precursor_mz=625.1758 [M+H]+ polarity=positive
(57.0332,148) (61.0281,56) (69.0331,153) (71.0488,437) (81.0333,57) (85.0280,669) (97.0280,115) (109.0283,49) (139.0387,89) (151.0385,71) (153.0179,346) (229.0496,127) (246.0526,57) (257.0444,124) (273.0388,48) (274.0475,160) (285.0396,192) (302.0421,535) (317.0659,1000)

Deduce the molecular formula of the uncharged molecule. C28H32O16
Product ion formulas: 317.0659 C16H13O7+, 302.0421 C15H10O7+, 285.0396 C15H9O6+, 274.0475 C14H10O6+, 153.0179 C7H5O4+, 85.0280 C4H5O2+, 71.0488 C4H7O+, 69.0331 C4H5O+
Anything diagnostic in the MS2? 153.0179 = flavonoid A-ring RDA ion (1,3A+)
NPClassifier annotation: Shikimates and Phenylpropanoids / Flavonoids / Flavonols
SMILES: COc1cc(-c2oc3cc(O)cc(O)c3c(=O)c2OC2OC(CO)C(O)C(O)C2OC2OC(C)C(O)C(O)C2O)ccc1O
Proper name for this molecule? Isorhamnetin 3-neohesperidoside
Instrument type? Orbitrap ID-X
CE: 60% (normalized)
